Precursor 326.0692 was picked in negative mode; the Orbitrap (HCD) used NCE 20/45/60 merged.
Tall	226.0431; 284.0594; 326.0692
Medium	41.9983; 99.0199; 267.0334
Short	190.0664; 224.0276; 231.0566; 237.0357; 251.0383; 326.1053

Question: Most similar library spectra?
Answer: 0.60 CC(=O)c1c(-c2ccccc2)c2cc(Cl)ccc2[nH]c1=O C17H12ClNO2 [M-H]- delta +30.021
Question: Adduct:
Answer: [M-H]-
Question: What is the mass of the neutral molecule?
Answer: 327.0775
Question: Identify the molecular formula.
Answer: C17H14ClN3O2
Question: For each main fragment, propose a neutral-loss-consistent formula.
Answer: 284.0594 C15H11ClN3O-; 267.0334 C15H8ClN2O-; 226.0431 C14H9ClN-; 99.0199 C3H3N2O2-; 41.9983 CNO-
Question: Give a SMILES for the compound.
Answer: CC(=O)NNC(=O)c1[nH]c2ccc(Cl)cc2c1-c1ccccc1
